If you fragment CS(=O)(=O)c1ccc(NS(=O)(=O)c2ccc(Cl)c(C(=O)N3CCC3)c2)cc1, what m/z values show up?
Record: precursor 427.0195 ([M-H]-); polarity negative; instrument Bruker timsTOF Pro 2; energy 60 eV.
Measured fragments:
Medium, 5-30%: 91.0432 [C6H5N-] 151.9904 [C7H3ClNO-] 163.9908 [C8H3ClNO-] 166.0053 [C8H5ClNO-] 169.0200 170.0274 [C7H8NO2S-] 174.9624 [C6H4ClO2S-] 192.0229 [C10H7ClNO-] 200.0267 215.9516 [C7H3ClNO3S-] 229.0195 [C9H10ClN2OS-] 284.0731 292.0203 | Large, above 30% of base peak: 155.0048 264.9977
Ion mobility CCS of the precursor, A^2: 191.4
